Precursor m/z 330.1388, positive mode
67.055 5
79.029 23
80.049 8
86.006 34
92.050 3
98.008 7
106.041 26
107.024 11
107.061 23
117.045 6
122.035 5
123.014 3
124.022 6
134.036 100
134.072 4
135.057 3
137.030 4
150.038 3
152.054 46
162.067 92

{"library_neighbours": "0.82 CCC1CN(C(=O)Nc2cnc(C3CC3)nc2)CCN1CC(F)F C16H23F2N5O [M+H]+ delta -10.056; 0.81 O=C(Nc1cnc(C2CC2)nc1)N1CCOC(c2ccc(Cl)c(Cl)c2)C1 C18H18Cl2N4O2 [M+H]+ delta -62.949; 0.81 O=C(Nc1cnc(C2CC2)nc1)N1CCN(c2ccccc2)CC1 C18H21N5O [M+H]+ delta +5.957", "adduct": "[M+H]+", "formula": "C16H19N5OS", "fragments": "162.067 C8H8N3O+, 152.054 C8H10NS+, 134.036 C6H4N3O+, 107.061 C6H7N2+, 107.024 C5H3N2O+, 106.041 C5H4N3+, 86.006 C3H4NS+, 79.029 C4H3N2+", "smiles": "O=C(Nc1cnc(C2CC2)nc1)NC1(c2nccs2)CCCC1", "instrument": "Bruker timsTOF Pro 2", "collision_energy": "60 eV", "ccs": "179.9"}
